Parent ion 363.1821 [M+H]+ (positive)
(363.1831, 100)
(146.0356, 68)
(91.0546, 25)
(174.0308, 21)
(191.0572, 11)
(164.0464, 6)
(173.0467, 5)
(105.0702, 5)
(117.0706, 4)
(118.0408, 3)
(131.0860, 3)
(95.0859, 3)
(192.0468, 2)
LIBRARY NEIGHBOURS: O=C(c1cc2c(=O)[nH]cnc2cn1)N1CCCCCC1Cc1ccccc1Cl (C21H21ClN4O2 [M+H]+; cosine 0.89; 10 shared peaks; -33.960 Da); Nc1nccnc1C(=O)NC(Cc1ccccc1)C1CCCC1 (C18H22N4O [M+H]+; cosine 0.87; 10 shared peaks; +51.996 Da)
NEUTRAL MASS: 362.1743
CANDIDATE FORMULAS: C21H22N4O2 (+1.5 ppm), C17H31Cl2F3 (-1.8 ppm), C11H28F2N6OS2 (+3.9 ppm), C18H26N4O2S (-7.8 ppm); 68 CHNOPSFCl formulas within 10 ppm
FORMULA: C21H22N4O2
FRAGMENTS: 174.0308 C8H4N3O2+, 146.0356 C7H4N3O+, 91.0546 C7H7+
SMILES: O=C(NCC1CCC(c2ccccc2)CC1)c1cc2c(=O)[nH]cnc2cn1
NAME: 4-oxo-N-[(4-phenylcyclohexyl)methyl]-3H,4H-pyrido[3,4-d]pyrimidine-6-carboxamide
INSTRUMENT: Bruker timsTOF Pro 2
COLLISION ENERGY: 20/40/60 eV combined
CCS: 201.5
